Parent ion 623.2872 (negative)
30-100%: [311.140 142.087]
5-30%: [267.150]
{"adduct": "[2M-H]-", "formula": "C18H20N2O3", "fragments": "311.140 C18H19N2O3-; 267.150 C17H19N2O-; 142.087 C7H12NO2-", "smiles": "CC1CN(C(=O)c2c[nH]cc2-c2ccccc2)CC1(C)C(=O)O", "instrument": "Bruker timsTOF Pro 2", "collision_energy": "40 eV", "ccs": "259.5"}
